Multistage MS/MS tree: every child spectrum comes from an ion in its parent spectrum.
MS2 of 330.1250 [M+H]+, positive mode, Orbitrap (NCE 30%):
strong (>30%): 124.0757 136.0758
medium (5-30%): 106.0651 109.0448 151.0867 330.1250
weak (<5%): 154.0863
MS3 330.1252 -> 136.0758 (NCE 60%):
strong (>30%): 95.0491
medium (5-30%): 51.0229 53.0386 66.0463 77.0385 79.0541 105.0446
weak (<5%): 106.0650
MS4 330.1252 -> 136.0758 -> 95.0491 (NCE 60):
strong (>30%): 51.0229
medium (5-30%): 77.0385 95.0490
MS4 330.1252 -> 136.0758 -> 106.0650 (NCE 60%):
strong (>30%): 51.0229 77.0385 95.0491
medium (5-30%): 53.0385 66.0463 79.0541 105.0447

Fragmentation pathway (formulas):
C17H17FN3O3+ -(C9H7FN2O2)-> C8H10NO+ -(C2H3N)-> C6H7O+
C17H17FN3O3+ -(C9H7FN2O2)-> C8H10NO+ -(CH2O)-> C7H8N+
FORMULA	C17H16FN3O3
SMILES	COc1ccc(C)nc1Cn1c(Cc2ccc(F)cc2)noc1=O
